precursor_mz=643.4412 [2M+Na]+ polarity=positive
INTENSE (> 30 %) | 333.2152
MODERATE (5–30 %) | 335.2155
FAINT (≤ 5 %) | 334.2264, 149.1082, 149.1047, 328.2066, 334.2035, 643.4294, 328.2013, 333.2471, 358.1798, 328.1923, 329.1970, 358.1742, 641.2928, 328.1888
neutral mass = 310.2256
formula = C17H30N2O3
fragments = 333.2152 C17H30N2NaO3+; 149.1082 C9H13N2+; 149.1047 C7H14N2Na+
smiles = CC1CN(C(=O)CCC2CCCCO2)CC1N1CCOCC1
name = 1-[3-methyl-4-(morpholin-4-yl)pyrrolidin-1-yl]-3-(oxan-2-yl)propan-1-one
instrument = Bruker timsTOF Pro 2
collision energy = 20 eV
ccs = 257.9
